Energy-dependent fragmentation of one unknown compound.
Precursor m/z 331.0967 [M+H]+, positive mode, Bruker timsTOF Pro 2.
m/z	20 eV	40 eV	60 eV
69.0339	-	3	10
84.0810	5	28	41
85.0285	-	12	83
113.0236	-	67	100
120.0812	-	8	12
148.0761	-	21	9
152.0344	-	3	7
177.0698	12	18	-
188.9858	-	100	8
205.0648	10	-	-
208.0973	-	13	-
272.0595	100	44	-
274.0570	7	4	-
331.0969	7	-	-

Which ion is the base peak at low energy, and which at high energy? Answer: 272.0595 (C11H14NO5S+) and 113.0236 (C5H5O3+), respectively.
Fragments: 272.0595 C11H14NO5S+; 205.0648 C7H13N2O3S+; 188.9858 C6H5O5S+; 177.0698 C6H13N2O2S+; 113.0236 C5H5O3+; 85.0285 C4H5O2+; 84.0810 C5H10N+; 69.0339 C4H5O+
Formula: C13H18N2O6S
Smiles: CNC(=O)C1CCCCN1S(=O)(=O)c1ccc(C(=O)OC)o1
